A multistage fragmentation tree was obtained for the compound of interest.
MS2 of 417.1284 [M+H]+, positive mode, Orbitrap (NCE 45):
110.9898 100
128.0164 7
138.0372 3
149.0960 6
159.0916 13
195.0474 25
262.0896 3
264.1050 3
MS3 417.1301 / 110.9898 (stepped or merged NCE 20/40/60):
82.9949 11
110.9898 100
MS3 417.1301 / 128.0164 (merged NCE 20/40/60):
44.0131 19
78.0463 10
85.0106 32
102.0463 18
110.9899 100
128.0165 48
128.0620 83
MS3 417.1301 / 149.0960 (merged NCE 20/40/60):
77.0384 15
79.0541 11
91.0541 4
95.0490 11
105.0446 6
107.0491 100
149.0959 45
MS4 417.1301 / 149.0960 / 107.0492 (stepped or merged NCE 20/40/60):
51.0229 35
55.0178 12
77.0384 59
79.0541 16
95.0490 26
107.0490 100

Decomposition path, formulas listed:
C21H25N2O3S2+, minus C16H22N2O2S gives C5H3OS+
C21H25N2O3S2+, minus C16H19NO2S gives C5H6NOS+
1. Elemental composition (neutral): C21H24N2O3S2
2. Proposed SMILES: O=C(NC1CC2CC1CN2S(=O)(=O)c1ccc2c(c1)CCCC2)c1cccs1
